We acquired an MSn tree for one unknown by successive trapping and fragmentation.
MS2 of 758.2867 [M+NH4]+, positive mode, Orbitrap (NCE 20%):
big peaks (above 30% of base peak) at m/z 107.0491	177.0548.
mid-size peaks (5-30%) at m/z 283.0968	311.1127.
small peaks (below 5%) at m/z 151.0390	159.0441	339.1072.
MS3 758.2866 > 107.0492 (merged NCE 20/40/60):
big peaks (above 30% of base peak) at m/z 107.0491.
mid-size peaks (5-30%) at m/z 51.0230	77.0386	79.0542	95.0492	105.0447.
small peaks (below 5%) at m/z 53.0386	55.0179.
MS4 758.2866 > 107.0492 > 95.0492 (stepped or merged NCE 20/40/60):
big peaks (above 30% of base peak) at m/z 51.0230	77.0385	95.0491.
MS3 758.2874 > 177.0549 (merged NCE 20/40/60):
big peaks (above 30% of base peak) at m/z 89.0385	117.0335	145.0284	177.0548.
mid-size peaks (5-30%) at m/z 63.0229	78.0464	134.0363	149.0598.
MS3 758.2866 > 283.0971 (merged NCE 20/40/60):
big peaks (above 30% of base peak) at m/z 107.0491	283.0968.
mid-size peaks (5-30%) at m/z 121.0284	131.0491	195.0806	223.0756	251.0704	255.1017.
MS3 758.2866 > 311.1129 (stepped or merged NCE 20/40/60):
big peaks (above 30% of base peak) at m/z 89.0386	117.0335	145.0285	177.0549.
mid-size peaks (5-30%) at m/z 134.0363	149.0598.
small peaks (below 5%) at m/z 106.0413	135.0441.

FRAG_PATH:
C34H48NO18+ -(C27H41NO17)-> C7H7O+ -(C)-> C6H7O+
C34H48NO18+ -(C24H39NO15)-> C10H9O3+
C34H48NO18+ -(C19H29NO11)-> C15H19O7+
- What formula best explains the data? C34H44O18
- SMILES: COc1cc(C=CC(=O)OC(C)(C)C(OC2OC(CO)C(O)C(O)C2O)C(=O)OCc2ccc(OC3OC(CO)C(O)C(O)C3O)cc2)ccc1O
